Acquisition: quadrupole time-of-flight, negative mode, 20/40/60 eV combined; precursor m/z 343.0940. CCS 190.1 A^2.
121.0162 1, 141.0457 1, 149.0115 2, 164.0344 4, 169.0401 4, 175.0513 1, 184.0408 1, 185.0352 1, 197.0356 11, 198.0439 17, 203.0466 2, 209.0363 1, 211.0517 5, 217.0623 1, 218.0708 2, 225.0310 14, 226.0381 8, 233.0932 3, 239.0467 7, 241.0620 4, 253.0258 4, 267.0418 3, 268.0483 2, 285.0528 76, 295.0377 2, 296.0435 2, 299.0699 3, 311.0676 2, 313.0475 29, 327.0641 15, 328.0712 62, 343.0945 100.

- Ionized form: [M-H]-
- Provide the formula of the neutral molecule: C17H16N2O6
- Elemental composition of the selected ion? C17H15N2O6-
- Label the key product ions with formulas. 328.0712 C16H12N2O6-, 313.0475 C15H9N2O6-, 285.0528 C14H9N2O5-
- Determine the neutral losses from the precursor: CH3 (a methyl radical) to 328.0712
- Can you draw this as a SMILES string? COC(=O)c1ccc(Cc2nc3cc(OC)c(OC)cc3c(=O)[nH]2)o1
